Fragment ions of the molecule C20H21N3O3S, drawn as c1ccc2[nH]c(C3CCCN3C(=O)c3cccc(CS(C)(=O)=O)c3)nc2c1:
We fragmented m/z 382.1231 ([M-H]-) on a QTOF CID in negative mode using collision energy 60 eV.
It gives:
strong (>30%): 157.0768 [C10H9N2-]
medium (5-30%): 184.0894 [C11H10N3-] 184.0842 169.0764 [C11H9N2-] 156.0676
weak (<5%): 167.0620 [C11H7N2-] 131.0603 [C8H7N2-] 130.0534 [C8H6N2-]
CCS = 196.4
